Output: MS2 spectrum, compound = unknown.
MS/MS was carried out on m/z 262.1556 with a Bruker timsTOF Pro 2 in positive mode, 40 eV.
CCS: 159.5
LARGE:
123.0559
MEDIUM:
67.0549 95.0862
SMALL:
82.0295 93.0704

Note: [M+H-CH3OH]+ assumed; M = 262.1556 + 31.0189 = 293.1745 Da.
Got 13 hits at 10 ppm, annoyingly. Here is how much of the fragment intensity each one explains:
C12H24FN3O4 -1.9 ppm, 100%
C15H23N3O3 +2.0 ppm, 100%
C13H28NO4P -3.6 ppm, 100%
C9H24N7O2P +5.6 ppm, 100%
Equal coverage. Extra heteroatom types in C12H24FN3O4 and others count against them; C15H23N3O3 stands (+2.0 ppm, RDBE 6).
Fragment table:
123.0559 C6H7N2O+, loss of C8H13NO
95.0862 C7H11+, loss of C7H9N3O2
67.0549 C5H7+, loss of C9H13N3O2
Annotated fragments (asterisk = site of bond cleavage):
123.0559 *C(=O)c1cn(C)nc1C
95.0862 *C1CCCCCC1*
67.0549 *CCCCC*
What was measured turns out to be COC(=O)C1CCCCCC1NC(=O)c1cn(C)nc1C, i.e. C15H23N3O3.
